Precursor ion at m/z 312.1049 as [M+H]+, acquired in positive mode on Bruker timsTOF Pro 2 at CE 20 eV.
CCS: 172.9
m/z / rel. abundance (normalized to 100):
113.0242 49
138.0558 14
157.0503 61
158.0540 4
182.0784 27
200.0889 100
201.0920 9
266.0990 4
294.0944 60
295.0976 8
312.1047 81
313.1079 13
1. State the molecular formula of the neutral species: C15H15F2NO4
2. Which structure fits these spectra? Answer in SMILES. O=C(O)C1CC1C(=O)N1CCOC(c2ccc(F)c(F)c2)C1
